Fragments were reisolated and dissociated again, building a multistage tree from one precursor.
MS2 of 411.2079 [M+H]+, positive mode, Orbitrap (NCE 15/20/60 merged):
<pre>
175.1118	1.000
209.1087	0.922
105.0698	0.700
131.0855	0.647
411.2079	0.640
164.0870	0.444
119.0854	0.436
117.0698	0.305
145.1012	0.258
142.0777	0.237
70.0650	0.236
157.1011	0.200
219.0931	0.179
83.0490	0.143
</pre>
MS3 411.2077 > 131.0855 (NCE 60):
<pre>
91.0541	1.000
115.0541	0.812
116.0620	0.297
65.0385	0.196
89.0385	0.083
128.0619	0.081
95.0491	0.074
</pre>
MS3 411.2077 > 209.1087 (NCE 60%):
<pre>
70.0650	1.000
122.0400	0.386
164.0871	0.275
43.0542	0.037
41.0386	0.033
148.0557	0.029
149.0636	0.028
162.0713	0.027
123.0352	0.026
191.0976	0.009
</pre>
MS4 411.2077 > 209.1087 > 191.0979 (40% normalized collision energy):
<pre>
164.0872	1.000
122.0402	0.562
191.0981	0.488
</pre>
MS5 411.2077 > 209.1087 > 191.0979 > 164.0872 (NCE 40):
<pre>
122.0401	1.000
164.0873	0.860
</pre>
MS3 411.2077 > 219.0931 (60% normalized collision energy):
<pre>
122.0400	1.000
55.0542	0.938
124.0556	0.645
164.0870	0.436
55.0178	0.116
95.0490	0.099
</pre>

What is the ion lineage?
C24H28FN2O3+ -(C14H17FN2O3)-> C10H11+
C24H28FN2O3+ -(C13H14O2)-> C11H14FN2O+ -(H2O)-> C11H12FN2+ -(CHN)-> C10H11FN+
C24H28FN2O3+ -(C12H16O2)-> C12H12FN2O+
1. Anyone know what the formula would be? C24H27FN2O3
2. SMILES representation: Cc1ccccc1C1(C(=O)NC2CCCN(c3ccccc3F)C2=O)CCOCC1
